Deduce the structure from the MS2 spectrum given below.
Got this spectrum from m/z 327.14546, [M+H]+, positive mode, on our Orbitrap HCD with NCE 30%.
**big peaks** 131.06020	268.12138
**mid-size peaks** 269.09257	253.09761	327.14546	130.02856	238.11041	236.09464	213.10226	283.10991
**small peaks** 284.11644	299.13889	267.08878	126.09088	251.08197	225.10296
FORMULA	C17H18N4O3
SMILES	COc1cc(-c2nnn(-c3ccccc3)c2N)cc(OC)c1OC
